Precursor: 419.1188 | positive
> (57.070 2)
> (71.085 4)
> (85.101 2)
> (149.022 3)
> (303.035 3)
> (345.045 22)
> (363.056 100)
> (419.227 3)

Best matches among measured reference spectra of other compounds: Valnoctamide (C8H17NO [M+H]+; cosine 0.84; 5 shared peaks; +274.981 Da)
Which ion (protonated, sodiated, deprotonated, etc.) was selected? [M+H]+
Formula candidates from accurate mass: C21H23ClN2O3S (-0.6 ppm), C17H26Cl2F2O5 (-2.4 ppm), C13H22Cl2F6N4 (-2.5 ppm), C12H22F4O11 (+4.1 ppm), C14H14N10O6 (+4.2 ppm); 117 CHNOPSFCl formulas within 5 ppm
Neutral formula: C21H23ClN2O3S
Identify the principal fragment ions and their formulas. 363.056 C17H16ClN2O3S+; 345.045 C17H14ClN2O2S+; 71.085 C5H11+
Inferred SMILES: Cc1sc2c(c1C)C(c1ccc(Cl)cc1)=NC(CC(=O)OC(C)(C)C)C(=O)N2
Instrument: Orbitrap ID-X
Which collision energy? NCE 20%
